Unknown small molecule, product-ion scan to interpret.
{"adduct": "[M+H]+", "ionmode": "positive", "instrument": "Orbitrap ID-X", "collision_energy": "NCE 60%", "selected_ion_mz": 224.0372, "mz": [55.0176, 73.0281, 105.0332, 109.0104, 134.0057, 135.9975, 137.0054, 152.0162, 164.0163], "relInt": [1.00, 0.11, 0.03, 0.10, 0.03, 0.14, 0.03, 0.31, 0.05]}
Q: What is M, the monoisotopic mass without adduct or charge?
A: 223.0303
Q: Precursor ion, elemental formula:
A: C10H10NO3S+
Q: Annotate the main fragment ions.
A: 164.0163 C8H6NOS+; 152.0162 C7H6NOS+; 73.0281 C3H5O2+; 55.0176 C3H3O+
Q: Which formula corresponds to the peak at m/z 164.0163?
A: C8H6NOS+
Q: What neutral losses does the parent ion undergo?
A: C2H4O2 (acetic acid) to 164.0163
Q: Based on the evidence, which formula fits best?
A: C10H9NO3S
Q: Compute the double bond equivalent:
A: 7
Q: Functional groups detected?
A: carboxylic acid; benzene ring
Q: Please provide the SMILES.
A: O=C(O)CCn1sc2ccccc2c1=O
